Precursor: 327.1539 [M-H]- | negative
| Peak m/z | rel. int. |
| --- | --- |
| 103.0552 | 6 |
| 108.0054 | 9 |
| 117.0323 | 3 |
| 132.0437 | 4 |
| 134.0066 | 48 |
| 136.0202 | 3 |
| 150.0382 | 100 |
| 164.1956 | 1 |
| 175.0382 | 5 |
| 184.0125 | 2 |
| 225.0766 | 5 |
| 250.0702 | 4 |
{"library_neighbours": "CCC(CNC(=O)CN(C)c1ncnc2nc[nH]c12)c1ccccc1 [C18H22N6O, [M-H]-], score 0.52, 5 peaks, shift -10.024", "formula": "C19H24N2OS", "rdbe": "9", "smiles": "CCSc1ccc(C(C)NC(=O)C(CN)c2ccccc2)cc1", "instrument": "Bruker timsTOF Pro 2", "collision_energy": "60 eV", "ccs": "186.3"}
